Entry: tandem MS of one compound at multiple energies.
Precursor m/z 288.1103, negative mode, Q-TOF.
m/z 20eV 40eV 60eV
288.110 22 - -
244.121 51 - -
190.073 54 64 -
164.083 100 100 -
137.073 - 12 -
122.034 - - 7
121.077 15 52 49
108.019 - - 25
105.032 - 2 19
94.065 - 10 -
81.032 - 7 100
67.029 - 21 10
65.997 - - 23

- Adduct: [M-H]-
- Which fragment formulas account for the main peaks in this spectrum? 244.121 C12H14N5O-, 190.073 C8H8N5O-, 164.083 C8H10N3O-, 137.073 C7H9N2O-, 121.077 C7H9N2-, 108.019 C4H2N3O-, 67.029 C3H3N2-
- Assigned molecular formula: C13H15N5O3
- What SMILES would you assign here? O=C(O)Cn1ccc(NC(=O)c2cnn(CC3CC3)c2)n1
